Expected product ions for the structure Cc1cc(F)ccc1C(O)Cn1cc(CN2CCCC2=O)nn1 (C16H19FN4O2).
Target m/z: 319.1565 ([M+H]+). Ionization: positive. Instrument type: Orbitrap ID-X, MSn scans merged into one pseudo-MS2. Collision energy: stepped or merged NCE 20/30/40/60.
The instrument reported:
**s 30-100%** 86.0599 [C4H8NO+]; 98.0600 [C5H8NO+]; 111.0603 [C7H8F+]; 122.0600; 123.0604 [C8H8F+]; 139.0552 [C8H8FO+]; 167.0928 [C7H11N4O+]; 188.0870; 301.1461 [C16H18FN4O+]; 319.1565 [C16H20FN4O2+]
**m 5-30%** 69.0333 [C4H5O+]
